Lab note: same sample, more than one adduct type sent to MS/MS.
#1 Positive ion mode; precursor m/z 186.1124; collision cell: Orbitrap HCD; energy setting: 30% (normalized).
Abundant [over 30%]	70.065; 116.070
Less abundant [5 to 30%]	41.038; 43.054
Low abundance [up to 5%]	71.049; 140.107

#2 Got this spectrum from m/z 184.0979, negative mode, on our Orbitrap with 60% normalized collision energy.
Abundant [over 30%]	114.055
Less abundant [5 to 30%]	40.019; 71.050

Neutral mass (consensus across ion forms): 185.1051 from 186.1124 as [M+H]+, 185.1052 from 184.0979 as [M-H]-
Neutral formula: C9H15NO3. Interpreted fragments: from the [M-H]- precursor, 114.055 C5H8NO2-, 71.050 C4H7O-, 40.019 C2H2N-. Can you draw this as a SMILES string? O=C(O)C1CCCN1C(=O)C(C)C.
